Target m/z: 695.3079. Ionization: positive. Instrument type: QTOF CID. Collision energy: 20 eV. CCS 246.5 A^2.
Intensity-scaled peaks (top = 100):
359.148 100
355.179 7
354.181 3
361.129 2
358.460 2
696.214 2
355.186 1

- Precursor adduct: [2M+Na]+
- Formula: C19H20N4O2
- What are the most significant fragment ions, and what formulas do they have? 359.148 C19H20N4NaO2+
